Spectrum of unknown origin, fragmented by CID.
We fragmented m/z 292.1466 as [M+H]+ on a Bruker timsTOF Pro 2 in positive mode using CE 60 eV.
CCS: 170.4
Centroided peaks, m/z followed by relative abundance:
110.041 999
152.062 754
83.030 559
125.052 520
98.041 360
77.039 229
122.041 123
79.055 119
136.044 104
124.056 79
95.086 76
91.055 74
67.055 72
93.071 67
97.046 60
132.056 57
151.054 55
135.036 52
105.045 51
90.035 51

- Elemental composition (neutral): C15H18FN3O2
- Candidate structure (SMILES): O=C(CCC1CCOCC1)Nc1n[nH]c2cc(F)ccc12
